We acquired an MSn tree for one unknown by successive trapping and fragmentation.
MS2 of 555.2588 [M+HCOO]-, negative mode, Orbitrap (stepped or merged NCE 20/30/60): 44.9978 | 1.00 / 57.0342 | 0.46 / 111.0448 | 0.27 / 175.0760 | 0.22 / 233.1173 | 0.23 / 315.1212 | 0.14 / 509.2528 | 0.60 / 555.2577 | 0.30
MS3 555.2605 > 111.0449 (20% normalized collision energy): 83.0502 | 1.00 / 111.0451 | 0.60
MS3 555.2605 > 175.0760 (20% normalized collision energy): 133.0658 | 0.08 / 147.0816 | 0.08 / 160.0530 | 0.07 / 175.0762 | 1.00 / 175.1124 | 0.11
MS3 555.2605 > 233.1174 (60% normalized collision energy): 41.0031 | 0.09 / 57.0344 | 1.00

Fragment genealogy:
C31H39O9- -(C25H32O7)-> C6H7O2-
C31H39O9- -(C20H28O7)-> C11H11O2-
C31H39O9- -(C17H22O6)-> C14H17O3-
Suggest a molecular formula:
C30H38O7
Which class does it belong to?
Lipids and lipid-like molecules / Prenol lipids
Structure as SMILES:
C=C1C(=O)OC2CC(C)C3(O)C=C(C(C)=O)C4(CC3CC12)C(=O)OC1CC(C)C(CCC(C)=O)=CCC14
Biological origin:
Xanthium strumarium, Xanthium pungens
